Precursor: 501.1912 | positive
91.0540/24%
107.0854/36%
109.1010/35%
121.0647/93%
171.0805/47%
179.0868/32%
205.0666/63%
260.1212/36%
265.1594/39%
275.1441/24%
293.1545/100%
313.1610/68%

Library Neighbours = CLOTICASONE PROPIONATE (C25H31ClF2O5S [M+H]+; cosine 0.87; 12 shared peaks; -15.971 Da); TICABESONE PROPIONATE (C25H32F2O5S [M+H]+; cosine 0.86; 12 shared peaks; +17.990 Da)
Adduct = [M+H]+
Candidate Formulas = C25H31F3O5S (-1.0 ppm), C29H26F2N4S (-1.4 ppm), C18H34ClF4N2O5P (+1.8 ppm); 184 CHNOPSFCl formulas within 5 ppm
Formula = C25H31F3O5S
Fragments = 313.1610 C17H23F2O3+; 265.1594 C16H22FO2+; 260.1212 C16H17FO2+; 121.0647 C8H9O+; 107.0854 C8H11+
Rdbe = 9
Name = Fluticasone propionate
Smiles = CCC(=O)OC1(C(=O)SCF)C(C)CC2C3CC(F)C4=CC(=O)C=CC4(C)C3(F)C(O)CC21C
Instrument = Orbitrap ID-X
Collision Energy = NCE 15/20/60 merged
